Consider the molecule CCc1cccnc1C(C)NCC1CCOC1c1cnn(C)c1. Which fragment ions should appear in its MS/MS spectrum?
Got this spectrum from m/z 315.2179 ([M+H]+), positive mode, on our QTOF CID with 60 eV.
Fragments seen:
* productMz 134.0970 | int 100 | ion C9H12N+
* productMz 118.0655 | int 98 | ion C8H8N+
* productMz 106.0653 | int 8 | ion C7H8N+
* productMz 91.0544 | int 2 | ion C7H7+
* productMz 117.0575 | int 2 | ion C8H7N+
Collision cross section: 178.4
